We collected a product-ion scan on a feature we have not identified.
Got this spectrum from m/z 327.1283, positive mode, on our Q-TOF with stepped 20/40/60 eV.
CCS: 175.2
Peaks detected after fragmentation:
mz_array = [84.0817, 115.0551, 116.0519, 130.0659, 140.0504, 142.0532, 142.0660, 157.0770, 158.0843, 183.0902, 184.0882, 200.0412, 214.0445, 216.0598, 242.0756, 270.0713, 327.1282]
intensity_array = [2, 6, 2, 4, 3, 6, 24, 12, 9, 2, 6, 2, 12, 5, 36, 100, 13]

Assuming [M+H]+, what neutral mass results? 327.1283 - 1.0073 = 326.1210 Da.
At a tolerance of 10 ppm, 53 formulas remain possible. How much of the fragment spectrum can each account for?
C14H19FN4O2S -0.8 ppm, 100%
C15H23N2O2PS -2.3 ppm, 100%
C17H18N4OS +2.7 ppm, 100%
C16H20ClFN2O2 +4.0 ppm, 100%
Equal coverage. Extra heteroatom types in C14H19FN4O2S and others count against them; C17H18N4OS stands (+2.7 ppm, RDBE 11).
What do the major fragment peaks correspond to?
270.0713 C14H12N3OS+, loss of C3H7N
242.0756 C13H12N3S+, loss of C4H7NO
216.0598 C11H10N3S+, loss of C6H9NO
214.0445 C11H8N3S+, loss of C6H11NO
184.0882 C11H10N3+, loss of C6H9NOS
Substructure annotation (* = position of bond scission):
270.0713 *C(=O)C(C)Sc1nnc2cc(C)c3ccccc3n12
242.0756 *C(C)Sc1nnc2cc(C)c3ccccc3n12
216.0598 *Sc1nnc2cc(C)c3ccccc3n12
214.0445 *Sc1nnc2cc(C)c3ccccc3n12
Result: N-cyclopropyl-2-({5-methyl-[1,2,4]triazolo[4,3-a]quinolin-1-yl}sulfanyl)propanamide | C17H18N4OS | Cc1cc2nnc(SC(C)C(=O)NC3CC3)n2c2ccccc12
